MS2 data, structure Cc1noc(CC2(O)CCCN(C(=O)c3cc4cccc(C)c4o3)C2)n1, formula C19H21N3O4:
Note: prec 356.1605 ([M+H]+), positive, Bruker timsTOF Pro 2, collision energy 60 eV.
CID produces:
[103.0548,100]  [159.0445,85]  [77.0393,15]
